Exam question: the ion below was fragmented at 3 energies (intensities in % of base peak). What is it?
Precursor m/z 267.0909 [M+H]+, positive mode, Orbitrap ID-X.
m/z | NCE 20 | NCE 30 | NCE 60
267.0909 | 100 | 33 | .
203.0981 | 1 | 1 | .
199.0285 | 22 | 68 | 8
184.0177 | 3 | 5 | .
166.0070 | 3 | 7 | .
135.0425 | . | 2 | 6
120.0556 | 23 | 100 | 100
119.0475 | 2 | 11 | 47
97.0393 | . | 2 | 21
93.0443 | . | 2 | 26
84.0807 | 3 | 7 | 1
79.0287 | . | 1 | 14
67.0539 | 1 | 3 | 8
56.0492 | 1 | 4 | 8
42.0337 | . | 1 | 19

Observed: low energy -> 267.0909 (C11H15N4O2S+) base peak; high energy -> 120.0556 (C6H6N3+) base peak.
1. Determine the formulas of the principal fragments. 199.0285 C6H7N4O2S+, 120.0556 C6H6N3+, 119.0475 C6H5N3+, 42.0337 C2H4N+
2. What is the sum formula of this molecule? C11H14N4O2S
3. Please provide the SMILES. C(C)C1CC1NS(=O)(=O)c1cnc2cccnn12
